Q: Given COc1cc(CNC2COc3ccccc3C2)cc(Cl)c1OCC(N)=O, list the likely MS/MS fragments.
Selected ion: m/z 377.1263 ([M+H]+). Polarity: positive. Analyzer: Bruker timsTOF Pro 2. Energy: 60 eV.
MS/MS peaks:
92.0499 21
127.0188 345
155.0138 893
170.0372 999 C8H9ClNO+
CCS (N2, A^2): 192.3
